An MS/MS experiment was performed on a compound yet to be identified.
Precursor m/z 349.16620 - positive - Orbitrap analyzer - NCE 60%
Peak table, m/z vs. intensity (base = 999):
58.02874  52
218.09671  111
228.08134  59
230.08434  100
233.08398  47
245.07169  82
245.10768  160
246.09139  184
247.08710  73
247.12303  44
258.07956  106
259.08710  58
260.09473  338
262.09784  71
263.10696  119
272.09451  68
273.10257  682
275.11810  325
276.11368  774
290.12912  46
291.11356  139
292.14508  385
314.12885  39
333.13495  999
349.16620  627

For [M+H]+ the neutral molecule weighs 349.16620 - 1.0073 = 348.1589.
Only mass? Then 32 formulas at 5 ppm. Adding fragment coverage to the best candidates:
C20H20N4O2 +0.9 ppm, 99%
C12H21F5N4O2 +1.3 ppm, 98%
C10H18F2N10O2 +2.0 ppm, 99%
C12H24N6O4S +2.7 ppm, 97%
Rather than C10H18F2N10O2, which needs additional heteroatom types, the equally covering C20H20N4O2 is selected (+0.9 ppm, RDBE 13).
Observed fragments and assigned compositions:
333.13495 C19H17N4O2+, loss of CH4
292.14508 C18H18N3O+, loss of C2H3NO
276.11368 C17H14N3O+, loss of C3H7NO
273.10257 C18H13N2O+, loss of C2H8N2O
260.09473 C17H12N2O+, loss of C3H9N2O
Matched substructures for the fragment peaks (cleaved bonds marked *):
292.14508 *c1ccc(-c2cnc(N)c(-c3ccc(O)cc3)c2CC)cn1
276.11368 *Cc1c(-c2ccc(*)nc2)cnc(N)c1-c1ccc(O)cc1
273.10257 *c1ccc(-c2cnc(*)c(-c3ccc(O)cc3)c2CC)cn1
These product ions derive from CCc1c(-c2ccc(C(=O)NC)nc2)cnc(N)c1-c1ccc(O)cc1, molecular formula C20H20N4O2.
Which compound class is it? Organoheterocyclic compounds > Pyridines and derivatives > Bipyridines and oligopyridines
